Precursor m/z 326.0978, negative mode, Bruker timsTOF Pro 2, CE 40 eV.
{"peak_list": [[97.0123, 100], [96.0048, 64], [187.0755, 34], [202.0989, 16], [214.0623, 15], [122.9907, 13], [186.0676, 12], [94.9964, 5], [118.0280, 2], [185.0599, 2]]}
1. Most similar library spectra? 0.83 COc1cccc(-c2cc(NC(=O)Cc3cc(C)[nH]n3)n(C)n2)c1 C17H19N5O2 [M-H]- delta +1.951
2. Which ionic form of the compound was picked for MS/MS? [M-H]-
3. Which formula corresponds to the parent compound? C17H17N3O2S
4. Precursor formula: C17H16N3O2S-
5. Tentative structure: COc1cccc(-c2cc(NC(=O)Cc3cccs3)n(C)n2)c1
